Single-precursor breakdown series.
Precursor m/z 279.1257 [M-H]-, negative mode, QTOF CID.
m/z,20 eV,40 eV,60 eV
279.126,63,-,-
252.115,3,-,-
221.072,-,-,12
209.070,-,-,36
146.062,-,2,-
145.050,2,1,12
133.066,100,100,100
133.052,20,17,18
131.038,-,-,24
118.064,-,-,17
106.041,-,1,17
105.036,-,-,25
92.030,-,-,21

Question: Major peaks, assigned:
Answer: 221.072 C14H9N2O-; 209.070 C13H9N2O-; 145.050 C7H5N4-; 133.066 C9H9O-; 133.052 C6H5N4-; 118.064 C8H8N-; 106.041 C5H4N3-
Question: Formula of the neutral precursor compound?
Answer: C16H16N4O
Question: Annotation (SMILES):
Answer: c12cc(O)c(C)cc1CN(c1ncc(C)nc1C#N)CC2
